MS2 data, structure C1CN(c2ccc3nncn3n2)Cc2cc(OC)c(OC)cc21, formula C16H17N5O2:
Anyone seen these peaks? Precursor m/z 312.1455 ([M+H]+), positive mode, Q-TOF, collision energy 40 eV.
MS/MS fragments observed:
STRONG, above 30% of base peak: [121.052 [C5H5N4+], 148.063 [C6H6N5+], 296.115 [C15H14N5O2+]]
MEDIUM, 5-30%: [176.072 [C10H10NO2+], 177.080, 192.103 [C11H14NO2+], 217.098, 268.116]
Collision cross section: 179.6
